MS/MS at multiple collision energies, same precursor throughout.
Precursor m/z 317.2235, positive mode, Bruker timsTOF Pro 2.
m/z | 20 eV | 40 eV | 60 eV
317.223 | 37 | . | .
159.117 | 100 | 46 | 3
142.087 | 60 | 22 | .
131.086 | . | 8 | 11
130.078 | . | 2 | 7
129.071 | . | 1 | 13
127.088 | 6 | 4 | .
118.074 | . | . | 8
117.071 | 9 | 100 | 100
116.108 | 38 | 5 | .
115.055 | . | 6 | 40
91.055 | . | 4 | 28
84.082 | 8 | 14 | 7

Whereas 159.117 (C12H15+) is the most intense fragment under gentle conditions, 117.071 (C9H9+) prevails under harsh ones.
Adduct	[M+H]+
Fragments	159.117 C12H15+; 142.087 C7H12NO2+; 131.086 C10H11+; 129.071 C10H9+; 117.071 C9H9+; 116.108 C6H14NO+; 115.055 C9H7+; 91.055 C7H7+
Formula	C19H28N2O2
Smiles	COC1CCN(C(=O)NC2CC(C(C)C)c3ccccc32)CC1
